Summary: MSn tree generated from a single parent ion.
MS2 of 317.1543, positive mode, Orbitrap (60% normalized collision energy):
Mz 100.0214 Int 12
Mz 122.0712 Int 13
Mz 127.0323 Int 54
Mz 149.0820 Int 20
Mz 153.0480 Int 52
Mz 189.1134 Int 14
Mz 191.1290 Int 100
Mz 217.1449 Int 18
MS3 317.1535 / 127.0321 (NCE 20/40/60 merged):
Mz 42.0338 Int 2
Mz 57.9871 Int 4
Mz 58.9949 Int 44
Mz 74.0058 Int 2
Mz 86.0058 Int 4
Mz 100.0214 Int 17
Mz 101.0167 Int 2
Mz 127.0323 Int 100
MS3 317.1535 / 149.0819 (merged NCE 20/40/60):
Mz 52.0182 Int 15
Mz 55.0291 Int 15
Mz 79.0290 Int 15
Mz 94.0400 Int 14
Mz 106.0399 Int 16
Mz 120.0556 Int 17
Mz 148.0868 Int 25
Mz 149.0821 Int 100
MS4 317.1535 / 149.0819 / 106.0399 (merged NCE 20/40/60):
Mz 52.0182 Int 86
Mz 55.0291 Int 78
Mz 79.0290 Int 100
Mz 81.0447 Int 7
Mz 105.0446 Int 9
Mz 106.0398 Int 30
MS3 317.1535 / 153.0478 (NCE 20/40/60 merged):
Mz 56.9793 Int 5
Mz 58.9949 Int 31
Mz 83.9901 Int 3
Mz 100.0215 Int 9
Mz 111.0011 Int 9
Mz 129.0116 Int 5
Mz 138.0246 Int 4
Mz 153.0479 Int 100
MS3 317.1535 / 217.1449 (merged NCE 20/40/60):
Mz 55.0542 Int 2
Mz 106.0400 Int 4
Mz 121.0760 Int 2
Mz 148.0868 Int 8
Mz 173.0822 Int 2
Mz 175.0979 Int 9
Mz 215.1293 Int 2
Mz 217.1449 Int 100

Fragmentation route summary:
C15H21N6S+, minus C10H14N4 gives C5H7N2S+
C15H21N6S+, minus C8H12N2S gives C7H9N4+, minus C2H5N gives C5H4N3+
C15H21N6S+, minus C8H12N4 gives C7H9N2S+
C15H21N6S+, minus C3H4N2S gives C12H17N4+
ADDUCT: [M+H]+
FORMULA: C15H20N6S
SMILES: c1cc(N2CCN(c3nccs3)CC2)nc(N2CCCC2)n1
NAME: 2-(pyrrolidin-1-yl)-4-[4-(1,3-thiazol-2-yl)piperazin-1-yl]pyrimidine
